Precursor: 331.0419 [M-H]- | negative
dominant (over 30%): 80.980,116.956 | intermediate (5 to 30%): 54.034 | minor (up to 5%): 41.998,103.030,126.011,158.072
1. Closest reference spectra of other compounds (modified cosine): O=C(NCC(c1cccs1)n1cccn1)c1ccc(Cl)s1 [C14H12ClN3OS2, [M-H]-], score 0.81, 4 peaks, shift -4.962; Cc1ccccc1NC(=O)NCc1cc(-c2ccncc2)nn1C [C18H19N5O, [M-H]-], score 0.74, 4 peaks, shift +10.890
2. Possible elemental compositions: C15H13ClN4OS (-2.1 ppm), C7H12Cl2F2N8O (+3.8 ppm), C8H9F5N6OS (+3.9 ppm), C15H10ClFN4O2 (+4.7 ppm); 50 CHNOPSFCl formulas within 5 ppm
3. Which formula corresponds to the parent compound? C15H13ClN4OS
4. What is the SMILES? c1(CNC(=O)c2ccc(Cl)s2)cc(-c2ccncc2)nn1C
5. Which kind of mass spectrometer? Orbitrap ID-X
6. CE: NCE 60
